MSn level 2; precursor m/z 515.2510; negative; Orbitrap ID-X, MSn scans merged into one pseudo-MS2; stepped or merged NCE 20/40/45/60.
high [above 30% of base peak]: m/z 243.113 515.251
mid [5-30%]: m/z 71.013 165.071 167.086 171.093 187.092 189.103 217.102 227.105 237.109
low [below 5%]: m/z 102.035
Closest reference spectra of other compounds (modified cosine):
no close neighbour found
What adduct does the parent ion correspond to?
[M-H]-
Which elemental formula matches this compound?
C29H35F3N2O3
What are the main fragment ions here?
243.113 C14H15N2O2-, 227.105 C13H14F3-, 167.086 C13H11-
Class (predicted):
Benzene and substituted derivatives / Trifluoromethylbenzenes
Propose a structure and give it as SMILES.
CCc1cc(C(C)=NOCc2ccc(C3CCCCC3)c(C(F)(F)F)c2)ccc1CN1CC(C(=O)O)C1
Title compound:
Siponimod
